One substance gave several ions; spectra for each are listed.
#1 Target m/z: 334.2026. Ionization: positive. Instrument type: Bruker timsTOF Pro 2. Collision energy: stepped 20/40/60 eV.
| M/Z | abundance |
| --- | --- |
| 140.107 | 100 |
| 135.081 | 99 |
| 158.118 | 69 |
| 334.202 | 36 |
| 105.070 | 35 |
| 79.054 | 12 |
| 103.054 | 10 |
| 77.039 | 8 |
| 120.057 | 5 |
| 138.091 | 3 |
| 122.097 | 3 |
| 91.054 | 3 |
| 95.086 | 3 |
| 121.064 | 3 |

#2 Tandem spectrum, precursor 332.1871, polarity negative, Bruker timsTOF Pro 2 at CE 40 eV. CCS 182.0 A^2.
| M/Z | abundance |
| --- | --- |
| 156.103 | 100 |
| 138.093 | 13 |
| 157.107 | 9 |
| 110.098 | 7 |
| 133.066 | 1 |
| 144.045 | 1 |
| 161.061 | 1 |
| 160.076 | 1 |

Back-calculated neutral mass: 333.1953 from 334.2026 as [M+H]+; 333.1944 from 332.1871 as [M-H]-.
FORMULA	C19H27NO4
FRAGMENTS	from the [M+H]+ precursor, 158.118 C8H16NO2+; 140.107 C8H14NO+; 135.081 C9H11O+; 105.070 C8H9+; 79.054 C6H7+
SMILES	COc1ccccc1C(C)CC(=O)N1CCCCC1CCC(=O)O
